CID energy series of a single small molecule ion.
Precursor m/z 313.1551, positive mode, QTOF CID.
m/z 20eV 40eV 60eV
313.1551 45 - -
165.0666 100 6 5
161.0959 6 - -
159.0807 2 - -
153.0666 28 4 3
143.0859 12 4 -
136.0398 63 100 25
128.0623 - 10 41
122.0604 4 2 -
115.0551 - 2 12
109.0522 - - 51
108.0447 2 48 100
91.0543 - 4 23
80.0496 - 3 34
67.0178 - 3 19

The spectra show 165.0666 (C8H9N2O2+) as the strongest signal at low energy, with 108.0447 (C6H6NO+) taking its place at high energy.
- Ion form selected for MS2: [M+H]+
- Which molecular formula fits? C18H20N2O3
- Putative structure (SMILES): Cc1cc(C(=O)NCC2CCOC2c2ccccc2)cc(O)n1
